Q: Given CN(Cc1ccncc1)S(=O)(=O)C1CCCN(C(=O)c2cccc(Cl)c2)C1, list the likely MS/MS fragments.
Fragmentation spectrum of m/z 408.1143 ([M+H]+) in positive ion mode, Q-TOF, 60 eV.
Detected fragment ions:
75.0227 (4, C6H3+), 80.0493 (23, C5H6N+), 94.0653 (5, C6H8N+), 107.0608 (51, C6H7N2+), 110.9999 (64, C6H4Cl+), 121.0765 (26, C7H9N2+), 122.0839 (17, C7H10N2+), 138.9951 (100, C7H4ClO+)
